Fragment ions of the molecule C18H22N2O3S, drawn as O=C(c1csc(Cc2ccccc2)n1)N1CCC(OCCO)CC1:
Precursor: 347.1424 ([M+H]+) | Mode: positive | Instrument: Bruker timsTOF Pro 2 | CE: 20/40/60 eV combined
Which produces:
{91.0547[0.12][C7H7+] 134.0189[0.27] 173.0301[0.03][C10H7NS+] 174.0375[0.04][C10H8NS+] 202.0331[1.00][C11H8NOS+] 220.0432[0.03][C11H10NO2S+] 231.0593[0.08][C12H11N2OS+] 285.1067[0.48][C16H17N2OS+] 347.1432[0.39][C18H23N2O3S+]}
Ion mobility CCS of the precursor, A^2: 177.0
